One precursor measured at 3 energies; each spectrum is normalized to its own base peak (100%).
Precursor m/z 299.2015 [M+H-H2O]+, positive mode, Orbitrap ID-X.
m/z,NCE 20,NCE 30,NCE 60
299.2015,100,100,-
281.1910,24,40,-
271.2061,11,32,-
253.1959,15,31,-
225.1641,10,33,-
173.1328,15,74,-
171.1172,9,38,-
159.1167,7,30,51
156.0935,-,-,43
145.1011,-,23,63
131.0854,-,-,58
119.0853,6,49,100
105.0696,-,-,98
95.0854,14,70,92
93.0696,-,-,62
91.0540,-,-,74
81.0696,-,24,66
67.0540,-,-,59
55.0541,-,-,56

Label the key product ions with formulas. 281.1910 C20H25O+; 271.2061 C19H27O+; 253.1959 C19H25+; 225.1641 C17H21+. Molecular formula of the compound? C20H28O3. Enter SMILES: C=C1C2=CC(O)C(C)C1(C)CCC(C)=CCCC1(C)OC1C2=O. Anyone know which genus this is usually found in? Phoma.
